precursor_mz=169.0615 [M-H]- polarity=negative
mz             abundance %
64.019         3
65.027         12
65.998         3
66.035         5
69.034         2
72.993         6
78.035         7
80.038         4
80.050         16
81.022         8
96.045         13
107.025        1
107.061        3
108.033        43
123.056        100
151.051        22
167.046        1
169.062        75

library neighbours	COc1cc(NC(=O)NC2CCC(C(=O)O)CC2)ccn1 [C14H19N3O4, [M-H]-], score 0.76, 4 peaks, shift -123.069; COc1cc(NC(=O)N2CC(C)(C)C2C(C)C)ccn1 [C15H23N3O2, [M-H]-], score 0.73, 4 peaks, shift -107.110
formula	C7H10N2O3
smiles	Cn1cc(CC(O)C(=O)O)cn1
instrument	Orbitrap ID-X, MSn scans merged into one pseudo-MS2
collision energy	merged NCE 20/30/40/60
